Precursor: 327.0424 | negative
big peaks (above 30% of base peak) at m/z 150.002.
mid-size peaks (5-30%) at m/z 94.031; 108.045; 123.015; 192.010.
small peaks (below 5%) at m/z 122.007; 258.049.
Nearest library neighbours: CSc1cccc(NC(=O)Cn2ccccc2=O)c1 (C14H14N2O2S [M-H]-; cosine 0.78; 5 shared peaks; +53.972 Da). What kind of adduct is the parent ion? [M-H]-. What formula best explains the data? C14H11F3N2O2S. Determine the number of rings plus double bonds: 9. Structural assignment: FC(F)(F)Sc1ccc(NC(=O)Cn2ccccc2=O)cc1. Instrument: Bruker timsTOF Pro 2. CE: 40 eV. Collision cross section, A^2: 171.9.
